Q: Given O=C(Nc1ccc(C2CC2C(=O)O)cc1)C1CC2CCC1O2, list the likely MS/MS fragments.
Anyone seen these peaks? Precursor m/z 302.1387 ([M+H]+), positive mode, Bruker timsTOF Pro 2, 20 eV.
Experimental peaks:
s [over 30%]: 125.0606 160.0765 302.1391
m [5 to 30%]: 79.0545 81.0340 81.0704 97.0657 176.0707 178.0865 204.0670 284.1279
w [up to 5%]: 132.0822
CCS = 179.3
